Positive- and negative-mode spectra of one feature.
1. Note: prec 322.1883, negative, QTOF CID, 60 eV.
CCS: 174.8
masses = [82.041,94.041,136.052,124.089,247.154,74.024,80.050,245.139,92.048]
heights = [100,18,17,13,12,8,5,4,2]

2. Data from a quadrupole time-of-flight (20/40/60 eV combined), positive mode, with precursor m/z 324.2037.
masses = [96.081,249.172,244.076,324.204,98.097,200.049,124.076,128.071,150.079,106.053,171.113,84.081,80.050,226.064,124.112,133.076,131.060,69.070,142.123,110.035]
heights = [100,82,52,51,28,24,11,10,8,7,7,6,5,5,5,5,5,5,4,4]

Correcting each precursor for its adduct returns 323.1956 from 322.1883 as [M-H]-; 323.1964 from 324.2037 as [M+H]+.
formula: C15H25N5O3
fragments: from the [M+H]+ precursor, 249.172 C13H21N4O+, 128.071 C6H10NO2+, 124.076 C7H10NO+, 98.097 C6H12N+, 96.081 C6H10N+
name: 2-[(3-methyl-1-{[(2-propyl-2,3-dihydro-1H-pyrazol-3-ylidene)carbamoyl]methyl}pyrrolidin-3-yl)amino]acetic acid
smiles: CCCn1[nH]ccc1=NC(=O)CN1CCC(C)(NCC(=O)O)C1
